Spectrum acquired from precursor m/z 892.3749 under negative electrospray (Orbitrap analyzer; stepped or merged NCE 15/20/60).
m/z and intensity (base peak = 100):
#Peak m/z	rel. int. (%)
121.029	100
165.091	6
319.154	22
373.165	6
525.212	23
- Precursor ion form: [M+HCOO]-
- What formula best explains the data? C46H57NO14
- Precursor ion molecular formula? C47H58NO16-
- What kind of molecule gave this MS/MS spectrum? Lipids and lipid-like molecules / Prenol lipids
- Name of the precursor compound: Taxol C
- Which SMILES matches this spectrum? c1ccccc1C(NC(=O)CCCCC)C(O)C(=O)OC1CC2(O)C(OC(=O)c3ccccc3)C3C4(OC(C)=O)COC4CC(O)C3(C)C(=O)C(OC(C)=O)C(=C1C)C2(C)C
- Isolated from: Taxus cuspidata, Taxus baccata, Taxus wallichiana, among others
